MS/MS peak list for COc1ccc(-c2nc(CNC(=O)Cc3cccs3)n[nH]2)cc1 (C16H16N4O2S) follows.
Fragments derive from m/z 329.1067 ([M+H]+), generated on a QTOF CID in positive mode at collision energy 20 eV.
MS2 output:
329.107 (100), 205.109 (92), 188.083 (54), 311.096 (7), 125.006 (5), 97.011 (3)
CCS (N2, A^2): 181.3
